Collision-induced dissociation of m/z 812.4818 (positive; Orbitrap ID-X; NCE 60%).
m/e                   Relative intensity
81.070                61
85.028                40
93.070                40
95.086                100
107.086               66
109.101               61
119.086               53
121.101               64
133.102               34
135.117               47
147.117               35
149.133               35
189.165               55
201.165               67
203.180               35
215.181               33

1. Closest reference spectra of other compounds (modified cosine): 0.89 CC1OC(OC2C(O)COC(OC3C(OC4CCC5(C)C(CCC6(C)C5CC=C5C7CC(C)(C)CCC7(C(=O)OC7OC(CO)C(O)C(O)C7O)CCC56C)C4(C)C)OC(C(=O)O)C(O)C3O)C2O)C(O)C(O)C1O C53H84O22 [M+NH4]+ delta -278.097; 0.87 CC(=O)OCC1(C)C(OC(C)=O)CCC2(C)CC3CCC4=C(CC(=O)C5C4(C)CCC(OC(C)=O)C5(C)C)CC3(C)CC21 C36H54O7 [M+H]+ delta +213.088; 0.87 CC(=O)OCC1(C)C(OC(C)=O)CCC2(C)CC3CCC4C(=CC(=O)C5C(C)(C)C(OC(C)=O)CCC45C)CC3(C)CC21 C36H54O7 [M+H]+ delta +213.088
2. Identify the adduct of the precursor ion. [M+NH4]+
3. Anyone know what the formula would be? C42H66O14
4. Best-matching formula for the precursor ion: C42H70NO14+
5. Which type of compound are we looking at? Lipids and lipid-like molecules / Prenol lipids
6. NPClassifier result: Terpenoids / Triterpenoids / Oleanane triterpenoids
7. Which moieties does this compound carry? carboxylic acid; alcohol; glycoside
8. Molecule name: Zingibroside R1
9. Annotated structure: CC1(C)CCC2(C(=O)O)CCC3(C)C(=CCC4C5(C)CCC(OC6OC(C(=O)O)C(O)C(O)C6OC6OC(CO)C(O)C(O)C6O)C(C)(C)C5CCC43C)C2C1
